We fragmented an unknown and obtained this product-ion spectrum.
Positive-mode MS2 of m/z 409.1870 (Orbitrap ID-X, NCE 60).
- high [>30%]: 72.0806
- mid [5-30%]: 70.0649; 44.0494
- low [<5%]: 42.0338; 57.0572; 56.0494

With [M+H]+ as the ion type, we get M = 409.1870 - 1.0073 = 408.1797.
Formula: C22H24N4O4, -0.1 ppm, RDBE 13 (one of 62 candidates at 5 ppm).
The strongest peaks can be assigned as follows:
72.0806 C4H10N+, loss of C18H15N3O4
70.0649 C4H8N+, loss of C18H17N3O4
44.0494 C2H6N+, loss of C20H19N3O4
Match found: C22H24N4O4 / c1(-c2ccc(NC(=O)C3COc4ccccc4O3)c(OCCN(C)C)c2)cn[nH]c1
